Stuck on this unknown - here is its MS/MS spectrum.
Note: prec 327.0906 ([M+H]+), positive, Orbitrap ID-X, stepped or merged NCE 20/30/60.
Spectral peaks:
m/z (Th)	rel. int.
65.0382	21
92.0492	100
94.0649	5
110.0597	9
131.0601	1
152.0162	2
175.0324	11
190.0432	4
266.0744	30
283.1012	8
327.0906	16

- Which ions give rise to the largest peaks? 283.1012 C15H15N4S+; 175.0324 C9H7N2S+; 110.0597 C6H8NO+; 94.0649 C6H8N+; 92.0492 C6H6N+
- What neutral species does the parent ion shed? CO2 (carbon dioxide) to 283.1012
- What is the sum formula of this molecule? C16H14N4O2S
- DBE: 12
- What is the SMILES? O=C(NCc1nccnc1-c1cccs1)OCc1cccnc1
